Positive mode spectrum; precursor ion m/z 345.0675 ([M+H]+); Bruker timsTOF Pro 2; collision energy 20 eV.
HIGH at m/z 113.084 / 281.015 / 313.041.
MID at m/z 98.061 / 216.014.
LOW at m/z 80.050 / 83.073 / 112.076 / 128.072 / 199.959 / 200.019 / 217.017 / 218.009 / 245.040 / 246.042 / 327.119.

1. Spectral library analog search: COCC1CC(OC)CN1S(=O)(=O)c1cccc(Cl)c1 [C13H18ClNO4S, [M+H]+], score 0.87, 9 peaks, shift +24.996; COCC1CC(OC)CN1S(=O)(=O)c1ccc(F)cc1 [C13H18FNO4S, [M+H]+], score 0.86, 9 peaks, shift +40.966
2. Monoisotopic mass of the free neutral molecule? 344.0598
3. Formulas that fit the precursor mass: C14H17ClN2O4S (+1.4 ppm), C20H9FN2O3 (+1.5 ppm), C17H10F2N2O4 (-1.9 ppm), C9H18Cl2N6O2S (+3.8 ppm), C14H20Cl2F2OS (+6.5 ppm); 123 CHNOPSFCl formulas within 10 ppm
4. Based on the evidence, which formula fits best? C14H17ClN2O4S
5. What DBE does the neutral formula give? 7
6. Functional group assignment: methoxy, nitrile, sulfonamide, benzene ring, pyrrolidine, aryl chloride
7. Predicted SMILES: COCC1CC(OC)CN1S(=O)(=O)c1ccc(C#N)c(Cl)c1
